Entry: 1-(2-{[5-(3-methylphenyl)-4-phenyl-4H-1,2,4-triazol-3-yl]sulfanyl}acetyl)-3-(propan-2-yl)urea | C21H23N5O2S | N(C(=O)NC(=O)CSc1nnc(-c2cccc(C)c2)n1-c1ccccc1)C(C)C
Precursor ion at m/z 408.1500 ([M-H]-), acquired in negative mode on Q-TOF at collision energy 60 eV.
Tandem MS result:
large (30-100%): 234.104,117.046. medium (5-30%): 266.079.
Ion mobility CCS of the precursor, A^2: 200.7
